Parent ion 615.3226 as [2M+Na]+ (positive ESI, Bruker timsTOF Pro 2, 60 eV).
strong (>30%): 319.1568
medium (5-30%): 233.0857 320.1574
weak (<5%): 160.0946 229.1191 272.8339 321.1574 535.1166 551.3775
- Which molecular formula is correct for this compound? C14H24N4OS
- Give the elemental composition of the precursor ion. C28H48N8NaO2S2+
- Predicted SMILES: CCSc1nnc(N2CCCCC2)n1CC1CCCO1
